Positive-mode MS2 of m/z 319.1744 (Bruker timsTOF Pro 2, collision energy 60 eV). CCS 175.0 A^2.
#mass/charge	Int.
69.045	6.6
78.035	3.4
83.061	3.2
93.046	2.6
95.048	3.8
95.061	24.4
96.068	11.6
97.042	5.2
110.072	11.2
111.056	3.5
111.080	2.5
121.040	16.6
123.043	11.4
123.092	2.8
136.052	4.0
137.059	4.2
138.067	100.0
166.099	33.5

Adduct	[M+H]+
Neutral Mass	318.1667
Fragments	166.099 C8H12N3O+, 138.067 C6H8N3O+, 137.059 C6H8F3+, 136.052 C6H6N3O+, 123.043 C5H6F3+, 121.040 C6H5N2O+, 96.068 C5H8N2+, 95.048 C6H7O+
Formula	C14H21F3N4O
Smiles	CCn1nc(C)c(NC(=O)NC(C)(C2CC2)C(F)(F)F)c1C
